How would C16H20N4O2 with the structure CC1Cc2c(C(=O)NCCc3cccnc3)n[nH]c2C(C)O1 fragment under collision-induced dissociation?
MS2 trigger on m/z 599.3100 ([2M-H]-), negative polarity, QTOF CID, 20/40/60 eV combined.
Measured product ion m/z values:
strong (>30%): 299.150 [C16H19N4O2-]
medium (5-30%): 194.093 [C9H12N3O2-]
weak (<5%): 150.067 [C7H8N3O-] 255.124 [C14H15N4O-]
